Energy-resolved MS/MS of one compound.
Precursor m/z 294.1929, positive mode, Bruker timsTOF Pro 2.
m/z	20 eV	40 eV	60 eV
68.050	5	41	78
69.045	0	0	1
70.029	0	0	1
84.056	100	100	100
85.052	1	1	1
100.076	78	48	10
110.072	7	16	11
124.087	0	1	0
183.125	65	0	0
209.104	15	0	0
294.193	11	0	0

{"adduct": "[M+H]+", "fragments": "209.104 C9H13N4O2+, 183.125 C8H15N4O+, 110.072 C5H8N3+, 100.076 C5H10NO+, 84.056 C3H6N3+, 68.050 C4H6N+", "formula": "C14H23N5O2", "smiles": "CCC1CC1NC(=O)N1CC(OC)CC1c1nncn1C", "name": "(2S,4R)-N-[(1R,2R)-2-ethylcyclopropyl]-4-methoxy-2-(4-methyl-4H-1,2,4-triazol-3-yl)pyrrolidine-1-carboxamide"}
